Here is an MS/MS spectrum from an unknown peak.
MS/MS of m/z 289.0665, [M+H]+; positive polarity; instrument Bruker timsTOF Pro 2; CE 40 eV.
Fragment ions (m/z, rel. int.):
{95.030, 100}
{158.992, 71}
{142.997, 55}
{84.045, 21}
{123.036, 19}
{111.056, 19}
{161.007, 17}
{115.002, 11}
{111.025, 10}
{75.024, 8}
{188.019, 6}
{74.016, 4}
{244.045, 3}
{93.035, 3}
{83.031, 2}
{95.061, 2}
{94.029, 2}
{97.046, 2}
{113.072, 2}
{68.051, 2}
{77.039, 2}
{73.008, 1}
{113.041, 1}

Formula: C11H13FN2O4S
Smiles: NC(=O)C1(O)CCN(S(=O)(=O)c2ccccc2F)C1
